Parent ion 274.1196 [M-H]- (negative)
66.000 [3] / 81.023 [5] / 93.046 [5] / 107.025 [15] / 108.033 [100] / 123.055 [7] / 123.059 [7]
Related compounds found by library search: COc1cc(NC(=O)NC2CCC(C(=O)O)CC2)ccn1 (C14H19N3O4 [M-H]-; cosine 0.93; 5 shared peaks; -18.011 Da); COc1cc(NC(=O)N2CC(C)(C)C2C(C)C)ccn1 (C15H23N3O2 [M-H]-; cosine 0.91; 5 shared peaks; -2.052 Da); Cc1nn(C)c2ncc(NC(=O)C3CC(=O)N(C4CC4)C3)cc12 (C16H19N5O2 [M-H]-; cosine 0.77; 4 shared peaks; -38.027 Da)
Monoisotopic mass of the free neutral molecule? 275.1270
Molecular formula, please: C14H17N3O3
Major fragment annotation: 123.055 C6H7N2O-, 108.033 C5H4N2O-, 107.025 C5H3N2O-
Precursor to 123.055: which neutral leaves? C8H9NO2
Report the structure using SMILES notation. C#CC1(O)CCN(C(=O)Nc2ccnc(OC)c2)CC1
Compound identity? 4-ethynyl-4-hydroxy-N-(2-methoxypyridin-4-yl)piperidine-1-carboxamide
Instrument: Bruker timsTOF Pro 2
Which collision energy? 60 eV
Collision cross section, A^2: 169.0
